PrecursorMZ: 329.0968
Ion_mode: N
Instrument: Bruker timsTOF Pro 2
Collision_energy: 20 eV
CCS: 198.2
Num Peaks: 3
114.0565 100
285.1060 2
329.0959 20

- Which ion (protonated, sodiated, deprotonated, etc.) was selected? [M-H]-
- Based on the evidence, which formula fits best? C17H18N2O3S
- Parent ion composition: C17H17N2O3S-
- Product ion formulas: 114.0565 C5H8NO2-
- Neutral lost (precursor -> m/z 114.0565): C12H9NOS
- What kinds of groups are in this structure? carboxylic acid, amide, benzene ring, pyrrolidine, thiazole
- Can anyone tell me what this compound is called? (2R)-1-{2-[2-(4-methylphenyl)-1,3-thiazol-4-yl]acetyl}pyrrolidine-2-carboxylic acid
- Proposed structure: Cc1ccc(-c2nc(CC(=O)N3CCCC3C(=O)O)cs2)cc1
